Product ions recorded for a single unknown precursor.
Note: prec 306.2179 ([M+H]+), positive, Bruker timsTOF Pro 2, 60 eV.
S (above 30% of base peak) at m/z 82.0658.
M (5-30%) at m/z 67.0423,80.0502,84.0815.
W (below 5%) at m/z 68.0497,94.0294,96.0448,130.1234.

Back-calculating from [M+H]+, 306.2179 - 1.0073 yields a neutral mass of 305.2106 Da.
Got 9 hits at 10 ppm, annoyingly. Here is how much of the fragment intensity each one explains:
C17H27N3O2 +1.0 ppm, 100%
C10H27N9S -1.3 ppm, 99%
C10H24FN9O +6.0 ppm, 98%
The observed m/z 130.1234 matches C7H16NO+, which is contained in C17H27N3O2 and absent from C10H27N9S.
Formula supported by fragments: C17H27N3O2, +1.0 ppm, RDBE 6.
Explained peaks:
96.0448 C5H6NO+, loss of C12H22N2O
84.0815 C5H10N+, loss of C12H18N2O2; tetrahydropyridinium (piperidine type)
82.0658 C5H8N+, loss of C12H20N2O2
80.0502 C5H6N+, loss of C12H22N2O2
67.0423 C4H5N+, loss of C13H23N2O2
Possible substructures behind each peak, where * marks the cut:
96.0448 *C(=O)N1CCC(*)C1
84.0815 *C1CCNCC1
82.0658 *C1CCNCC1
80.0502 *CC1CCN(*)C1
Taken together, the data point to CCOCC1CCN(C(=O)c2cccn2C2CCNCC2)C1 (C17H27N3O2).
